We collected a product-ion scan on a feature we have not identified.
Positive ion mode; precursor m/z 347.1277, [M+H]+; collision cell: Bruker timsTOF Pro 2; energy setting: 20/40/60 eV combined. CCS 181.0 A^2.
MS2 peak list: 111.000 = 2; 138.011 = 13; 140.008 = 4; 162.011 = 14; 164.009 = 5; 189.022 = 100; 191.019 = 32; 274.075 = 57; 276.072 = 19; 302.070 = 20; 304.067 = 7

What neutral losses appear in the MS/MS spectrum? C2H7N (dimethylamine or ethylamine) to 302.070. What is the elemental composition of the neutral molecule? C17H19ClN4O2. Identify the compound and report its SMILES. CCNC(=O)CN(CC)C(=O)c1ccnc(-c2ccc(Cl)cc2)n1.
